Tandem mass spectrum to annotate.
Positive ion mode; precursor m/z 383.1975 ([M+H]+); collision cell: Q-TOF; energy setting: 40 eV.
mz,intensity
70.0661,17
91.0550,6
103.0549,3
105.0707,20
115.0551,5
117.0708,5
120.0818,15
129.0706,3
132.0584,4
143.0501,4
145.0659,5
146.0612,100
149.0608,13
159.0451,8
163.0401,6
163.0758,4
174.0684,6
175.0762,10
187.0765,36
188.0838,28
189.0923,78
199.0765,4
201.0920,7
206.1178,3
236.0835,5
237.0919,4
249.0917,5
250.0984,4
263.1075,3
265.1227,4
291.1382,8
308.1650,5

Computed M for [M+H]+: 383.1975 - 1.0073 = 382.1902
Note: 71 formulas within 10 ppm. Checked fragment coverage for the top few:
C15H26N8O2S +0.7 ppm, 97%
C22H26N2O4 +2.5 ppm, 100%
C16H27N6O3P +5.2 ppm, 98%
C22H27ClN4 -5.8 ppm, 97%
Equal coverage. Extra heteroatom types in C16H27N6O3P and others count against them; C22H26N2O4 stands (+2.5 ppm, RDBE 11).
Assign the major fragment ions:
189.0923 C12H13O2+, loss of C10H14N2O2
188.0838 C12H12O2+, loss of C10H15N2O2
187.0765 C12H11O2+, loss of C10H16N2O2
175.0762 C11H11O2+, loss of C11H16N2O2
149.0608 C9H9O2+, loss of C13H18N2O2
146.0612 C9H8NO+, loss of C13H19NO3
120.0818 C8H10N+, loss of C14H17NO4
105.0707 C8H9+, loss of C14H18N2O4
70.0661 C4H8N+, loss of C18H19NO4; pyrrolinium (proline/pyrrolidine immonium)
Interpreted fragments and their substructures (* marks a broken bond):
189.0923 *CCCC(*)c1cccc2c1OCCO2
188.0838 *CCCC(*)c1cccc2c1OCCO2
187.0765 *CCCC(*)c1cccc2c1OCCO2
175.0762 *CCC(*)c1cccc2c1OCCO2
Identification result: 2-(2,3-dihydro-1,4-benzodioxin-5-yl)-N-{[3-(methoxymethyl)phenyl]methyl}pyrrolidine-1-carboxamide (C22H26N2O4) with SMILES c12cccc(C3CCCN3C(=O)NCc3cccc(COC)c3)c1OCCO2.
